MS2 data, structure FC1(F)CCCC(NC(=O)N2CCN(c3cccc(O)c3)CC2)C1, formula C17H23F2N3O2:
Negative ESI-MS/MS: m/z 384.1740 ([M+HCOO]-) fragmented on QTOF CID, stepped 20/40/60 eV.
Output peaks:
108.0458/2 120.0455/21 177.1038/58 338.1694/100 384.1742/2
CCS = 183.3
